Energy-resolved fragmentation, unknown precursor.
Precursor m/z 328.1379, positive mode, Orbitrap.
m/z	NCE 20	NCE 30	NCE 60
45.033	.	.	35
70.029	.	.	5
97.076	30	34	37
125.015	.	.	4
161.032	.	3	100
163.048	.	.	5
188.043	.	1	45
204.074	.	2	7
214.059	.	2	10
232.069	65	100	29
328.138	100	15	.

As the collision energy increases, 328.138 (C14H17F3N5O+) gives way to 161.032 (C6H4F3N2+) as the dominant ion.
Which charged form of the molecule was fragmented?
[M+H]+
For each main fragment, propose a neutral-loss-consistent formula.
232.069 C9H9F3N3O+, 188.043 C7H5F3N3+, 161.032 C6H4F3N2+, 97.076 C5H9N2+
Formula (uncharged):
C14H16F3N5O
Structure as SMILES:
Cc1cc(C)n(CCNC(=O)c2cc(C(F)(F)F)nc(C)n2)n1
